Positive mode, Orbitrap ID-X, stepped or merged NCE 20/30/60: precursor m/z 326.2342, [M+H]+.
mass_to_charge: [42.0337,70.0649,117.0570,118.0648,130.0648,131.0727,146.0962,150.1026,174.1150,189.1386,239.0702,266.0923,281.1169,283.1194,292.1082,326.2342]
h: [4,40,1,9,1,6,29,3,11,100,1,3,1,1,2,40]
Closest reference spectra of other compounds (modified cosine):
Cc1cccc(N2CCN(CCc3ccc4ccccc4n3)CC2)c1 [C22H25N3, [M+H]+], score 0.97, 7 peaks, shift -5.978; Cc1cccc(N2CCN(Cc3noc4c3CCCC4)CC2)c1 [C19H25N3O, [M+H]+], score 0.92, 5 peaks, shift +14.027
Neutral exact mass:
325.2266
Neutral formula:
C19H27N5
Which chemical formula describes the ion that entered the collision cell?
C19H28N5+
Predicted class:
Piperazines
Which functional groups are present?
tertiary amine, aniline nitrogen, benzene ring, piperazine
Report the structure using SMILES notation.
Cc1ccccc1N1CCN(CCc2nnc3n2CCCC3)CC1
Compound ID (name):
Dapiprazole
